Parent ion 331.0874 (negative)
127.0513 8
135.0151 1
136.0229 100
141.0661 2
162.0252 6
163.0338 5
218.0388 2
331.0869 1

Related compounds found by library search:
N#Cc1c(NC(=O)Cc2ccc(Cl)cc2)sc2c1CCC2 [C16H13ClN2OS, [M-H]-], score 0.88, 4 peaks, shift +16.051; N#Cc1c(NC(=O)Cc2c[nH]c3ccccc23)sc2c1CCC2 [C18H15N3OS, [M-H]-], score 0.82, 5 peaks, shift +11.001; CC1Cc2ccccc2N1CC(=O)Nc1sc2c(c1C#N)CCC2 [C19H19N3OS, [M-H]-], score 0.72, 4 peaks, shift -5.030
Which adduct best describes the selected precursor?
[M-H]-
Elemental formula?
C15H16N4O3S
Determine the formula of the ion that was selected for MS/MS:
C15H15N4O3S-
Q: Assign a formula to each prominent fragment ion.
163.0338 C8H7N2S-, 136.0229 C7H6NS-, 127.0513 C5H7N2O2-
Equivalents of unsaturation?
10
Give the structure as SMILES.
CC1(C)NC(=O)N(CC(=O)Nc2sc3c(c2C#N)CCC3)C1=O
Instrument:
Bruker timsTOF Pro 2
Energy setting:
40 eV
CCS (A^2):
177.1
